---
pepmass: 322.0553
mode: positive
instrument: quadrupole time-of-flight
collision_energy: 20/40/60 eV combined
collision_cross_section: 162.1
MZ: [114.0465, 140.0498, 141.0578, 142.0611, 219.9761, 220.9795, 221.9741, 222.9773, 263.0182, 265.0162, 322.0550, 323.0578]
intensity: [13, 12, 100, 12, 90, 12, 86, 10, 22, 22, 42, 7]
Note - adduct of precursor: [M+H]+. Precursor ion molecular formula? C14H17BrN3O+. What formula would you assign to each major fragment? 263.0182 C12H12BrN2+, 219.9761 C10H7BrN+, 141.0578 C10H7N+, 140.0498 C10H6N+. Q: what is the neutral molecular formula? C14H16BrN3O. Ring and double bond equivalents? 8. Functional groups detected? amide; tertiary amine; benzene ring; pyridine; aryl bromide. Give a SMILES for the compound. CNC(=O)CN(C)Cc1cc(Br)cc2cccnc12. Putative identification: 2-{[(6-bromoquinolin-8-yl)methyl](methyl)amino}-N-methylacetamide.
